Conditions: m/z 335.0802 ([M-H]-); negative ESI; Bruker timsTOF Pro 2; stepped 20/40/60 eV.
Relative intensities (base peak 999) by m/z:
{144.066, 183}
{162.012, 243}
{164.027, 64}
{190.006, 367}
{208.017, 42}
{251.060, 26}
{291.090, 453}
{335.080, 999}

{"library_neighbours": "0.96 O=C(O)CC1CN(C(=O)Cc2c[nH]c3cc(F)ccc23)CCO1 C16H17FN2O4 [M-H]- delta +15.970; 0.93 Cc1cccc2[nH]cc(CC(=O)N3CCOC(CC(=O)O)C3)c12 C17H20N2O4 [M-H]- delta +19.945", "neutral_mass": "336.0877", "candidate_formulas": "C16H17ClN2O4 (-0.6 ppm), C9H23Cl2N4O3P (-3.0 ppm), C13H16F3N2O3P (+7.2 ppm), C10H19ClF2N2O6 (-7.4 ppm); 96 CHNOPSFCl formulas within 10 ppm", "formula": "C16H17ClN2O4", "precursor_ion": "C16H16ClN2O4-", "neutral_losses": "CO2 (carbon dioxide) to 291.090", "smiles": "O=C(O)CC1CN(C(=O)Cc2c[nH]c3cc(Cl)ccc23)CCO1"}
